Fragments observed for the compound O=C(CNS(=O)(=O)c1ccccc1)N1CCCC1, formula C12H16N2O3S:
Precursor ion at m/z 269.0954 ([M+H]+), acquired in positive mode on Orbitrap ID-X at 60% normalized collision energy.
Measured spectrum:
141.001 55
105.045 178
98.060 165
95.049 999
77.039 182
72.081 313
70.065 47
56.013 52
55.054 315
53.039 64
51.023 47
